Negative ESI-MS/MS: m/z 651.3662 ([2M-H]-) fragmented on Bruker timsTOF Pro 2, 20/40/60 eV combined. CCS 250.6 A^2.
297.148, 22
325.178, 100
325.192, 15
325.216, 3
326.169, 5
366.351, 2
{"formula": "C17H22N6O", "precursor_ion": "C34H43N12O2-", "fragments": "325.178 C17H21N6O-; 297.148 C15H17N6O-", "rdbe": "10", "smiles": "C1CCC1(NC(=O)C1CN(c2ccccn2)CC1C)c1nnc[nH]1"}
